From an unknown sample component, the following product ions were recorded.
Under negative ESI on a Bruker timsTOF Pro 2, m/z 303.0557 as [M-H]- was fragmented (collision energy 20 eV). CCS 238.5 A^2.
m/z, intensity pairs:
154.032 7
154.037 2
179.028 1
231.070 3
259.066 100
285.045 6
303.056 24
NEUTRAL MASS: 304.0630
PRECURSOR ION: C13H11N4O3S-
FRAGMENTS: 285.045 C13H9N4O2S-, 259.066 C12H11N4OS-, 231.070 C11H11N4S-
FORMULA: C13H12N4O3S
SMILES: O=C(O)C1CCCN1C(=O)c1csc(-c2cnccn2)n1
